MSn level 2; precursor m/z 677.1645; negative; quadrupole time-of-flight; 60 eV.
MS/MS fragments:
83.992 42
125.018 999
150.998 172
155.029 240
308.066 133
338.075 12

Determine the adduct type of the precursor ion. [2M-H]-
Write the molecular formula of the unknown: C15H15F2N3O2S
Assign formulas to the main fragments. 125.018 C5H5N2S-
Contained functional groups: urea; benzene ring; thiazole; aryl fluoride
Structure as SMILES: O=C(NCCc1cc(F)ccc1F)Nc1nc2c(s1)COCC2
